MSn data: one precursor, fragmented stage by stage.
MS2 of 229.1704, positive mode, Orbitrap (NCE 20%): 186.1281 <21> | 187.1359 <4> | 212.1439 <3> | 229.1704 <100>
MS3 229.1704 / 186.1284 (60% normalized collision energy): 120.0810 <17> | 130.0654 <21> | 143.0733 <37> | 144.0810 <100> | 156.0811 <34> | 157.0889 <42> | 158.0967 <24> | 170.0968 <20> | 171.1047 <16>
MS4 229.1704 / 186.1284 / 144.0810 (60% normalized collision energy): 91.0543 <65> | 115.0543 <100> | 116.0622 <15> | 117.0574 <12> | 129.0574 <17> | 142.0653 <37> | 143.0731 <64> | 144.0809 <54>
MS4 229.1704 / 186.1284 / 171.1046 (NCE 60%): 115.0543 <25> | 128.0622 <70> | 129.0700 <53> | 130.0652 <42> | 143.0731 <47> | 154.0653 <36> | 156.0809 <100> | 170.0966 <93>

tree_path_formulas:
C15H21N2+, minus C2H5N gives C13H16N+, minus C3H6 gives C10H10N+
C15H21N2+, minus C2H5N gives C13H16N+, minus CH3 gives C12H13N+
{"adduct": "[M+H]+", "formula": "C15H20N2", "class": "Benzodiazepines / 1,4-benzodiazepines", "name": "Vabicaserin", "smiles": "c1cc2c3c(c1)C1CCCC1CN3CCNC2"}
